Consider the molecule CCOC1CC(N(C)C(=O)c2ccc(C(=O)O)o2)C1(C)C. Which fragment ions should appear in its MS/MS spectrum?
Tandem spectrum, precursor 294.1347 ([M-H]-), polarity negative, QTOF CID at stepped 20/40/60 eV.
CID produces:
m/z 97.0303 intensity 0.06 annotation C5H5O2-
m/z 109.0165 intensity 0.11 annotation C5H3NO2-
m/z 124.0405 intensity 1.00 annotation C6H6NO2-
m/z 250.1448 intensity 0.06 annotation C14H20NO3-
